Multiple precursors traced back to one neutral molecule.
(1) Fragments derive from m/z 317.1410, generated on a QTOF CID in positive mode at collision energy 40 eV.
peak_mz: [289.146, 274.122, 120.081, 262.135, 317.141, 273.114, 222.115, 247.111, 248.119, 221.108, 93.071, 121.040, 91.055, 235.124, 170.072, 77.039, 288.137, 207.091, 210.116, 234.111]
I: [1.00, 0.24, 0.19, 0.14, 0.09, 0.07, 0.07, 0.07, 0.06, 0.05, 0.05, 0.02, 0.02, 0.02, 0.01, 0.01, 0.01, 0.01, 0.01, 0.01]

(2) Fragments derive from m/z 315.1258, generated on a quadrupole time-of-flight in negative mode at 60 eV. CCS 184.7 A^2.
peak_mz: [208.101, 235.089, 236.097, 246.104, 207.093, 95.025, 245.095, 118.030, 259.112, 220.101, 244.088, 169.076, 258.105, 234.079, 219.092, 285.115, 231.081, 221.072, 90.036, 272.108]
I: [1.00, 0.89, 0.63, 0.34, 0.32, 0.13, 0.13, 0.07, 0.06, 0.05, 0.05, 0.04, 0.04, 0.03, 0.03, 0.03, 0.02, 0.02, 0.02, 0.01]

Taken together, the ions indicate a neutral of 316.1337 from 317.1410 as [M+H]+, 316.1331 from 315.1258 as [M-H]-.
Formula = C19H16N4O
Fragments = from the [M+H]+ precursor, 289.146 C18H17N4+, 273.114 C17H13N4+, 222.115 C15H14N2+, 221.108 C15H13N2+
Smiles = Cc1cc2nc(-c3ccc(Oc4cnccn4)cc3)[nH]c2cc1C
